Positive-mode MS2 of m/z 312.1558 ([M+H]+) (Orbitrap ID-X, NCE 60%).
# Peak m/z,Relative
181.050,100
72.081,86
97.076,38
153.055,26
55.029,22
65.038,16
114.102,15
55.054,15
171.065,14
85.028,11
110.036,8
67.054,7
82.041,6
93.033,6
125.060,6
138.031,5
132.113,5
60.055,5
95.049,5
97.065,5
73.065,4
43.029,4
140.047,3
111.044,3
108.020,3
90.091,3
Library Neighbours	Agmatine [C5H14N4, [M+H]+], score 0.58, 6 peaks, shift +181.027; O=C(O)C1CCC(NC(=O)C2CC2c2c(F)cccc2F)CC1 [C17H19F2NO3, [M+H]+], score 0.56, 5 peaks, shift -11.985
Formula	C14H21N3O5
Fragments	181.050 C9H9O4+; 153.055 C8H9O3+; 97.076 C5H9N2+
Class	Benzene and substituted derivatives / Benzoic acids and derivatives
Groups	ester, phenol, methoxy, guanidine, benzene ring
Smiles	COc1cc(C(=O)OCCCCN=C(N)N)cc(OC)c1O
Name	Leonurine
Main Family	Lamiaceae
